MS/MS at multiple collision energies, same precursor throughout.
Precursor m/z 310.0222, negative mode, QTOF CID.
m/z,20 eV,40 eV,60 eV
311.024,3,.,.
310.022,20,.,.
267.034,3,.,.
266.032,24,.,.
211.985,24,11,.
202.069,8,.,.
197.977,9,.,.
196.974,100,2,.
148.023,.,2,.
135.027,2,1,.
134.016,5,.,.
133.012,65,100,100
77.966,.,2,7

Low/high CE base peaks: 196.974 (C8H5O2S2-) / 133.012 (C8H5S-).
{"adduct": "[M-H]-", "formula": "C13H13NO4S2", "smiles": "O=C(O)C1CC(NS(=O)(=O)c2csc3ccccc23)C1"}
